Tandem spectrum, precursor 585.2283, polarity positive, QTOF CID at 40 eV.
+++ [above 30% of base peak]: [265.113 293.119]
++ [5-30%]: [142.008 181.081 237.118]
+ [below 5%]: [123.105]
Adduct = [2M+H]+
Neutral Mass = 292.1106
Formula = C12H16N6OS
Smiles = O=C(Nc1nnc(CC2CCCCC2)s1)c1c[nH]nn1
